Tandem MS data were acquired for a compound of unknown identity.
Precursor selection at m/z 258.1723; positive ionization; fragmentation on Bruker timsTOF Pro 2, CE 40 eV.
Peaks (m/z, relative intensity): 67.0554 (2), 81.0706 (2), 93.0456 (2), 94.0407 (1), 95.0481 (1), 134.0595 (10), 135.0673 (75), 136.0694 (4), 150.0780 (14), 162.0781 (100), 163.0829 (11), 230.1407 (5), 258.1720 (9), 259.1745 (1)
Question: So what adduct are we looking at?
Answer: [M+H]+
Question: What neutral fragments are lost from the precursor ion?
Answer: C2H4 (ethylene) to 230.1407
Question: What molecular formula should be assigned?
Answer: C14H19N5
Question: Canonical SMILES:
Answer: Cc1nnc2ccc(NCCC3=CCCCC3)nn12
